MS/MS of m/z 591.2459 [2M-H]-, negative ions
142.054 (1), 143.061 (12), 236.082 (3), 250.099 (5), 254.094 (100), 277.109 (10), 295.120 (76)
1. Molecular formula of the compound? C16H16N4O2
2. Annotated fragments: 295.120 C16H15N4O2-, 277.109 C16H13N4O-, 254.094 C14H12N3O2-, 250.099 C15H12N3O-, 143.061 C9H7N2-
3. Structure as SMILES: O=C(c1c[nH]nc1-c1ccccc1)N1CCC(O)(CC#N)C1
4. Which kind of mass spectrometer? Bruker timsTOF Pro 2
5. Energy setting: 60 eV
6. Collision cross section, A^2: 239.4
